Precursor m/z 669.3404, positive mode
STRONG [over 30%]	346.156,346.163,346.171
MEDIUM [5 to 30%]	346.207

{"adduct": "[2M+Na]+", "formula": "C18H21N5O", "precursor_ion": "C36H42N10NaO2+", "fragments": "346.163 C18H21N5NaO+", "instrument": "Bruker timsTOF Pro 2", "collision_energy": "40 eV", "ccs": "276.7"}
